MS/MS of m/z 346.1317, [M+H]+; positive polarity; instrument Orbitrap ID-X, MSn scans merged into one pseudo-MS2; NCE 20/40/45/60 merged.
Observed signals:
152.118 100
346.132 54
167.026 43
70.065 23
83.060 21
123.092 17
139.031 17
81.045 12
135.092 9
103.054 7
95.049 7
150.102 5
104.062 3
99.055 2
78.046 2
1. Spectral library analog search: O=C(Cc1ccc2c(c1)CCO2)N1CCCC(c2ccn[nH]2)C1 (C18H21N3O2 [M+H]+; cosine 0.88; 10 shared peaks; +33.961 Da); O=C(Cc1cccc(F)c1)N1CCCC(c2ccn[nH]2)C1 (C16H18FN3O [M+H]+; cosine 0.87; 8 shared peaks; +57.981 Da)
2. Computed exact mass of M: 345.1244
3. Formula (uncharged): C18H20ClN3O2
4. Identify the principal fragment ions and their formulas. 167.026 C9H8ClO+, 152.118 C8H14N3+, 70.065 C4H8N+
5. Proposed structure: O=C(Cc1cc(Cl)cc2c1OCC2)N1CCCC(c2ccn[nH]2)C1
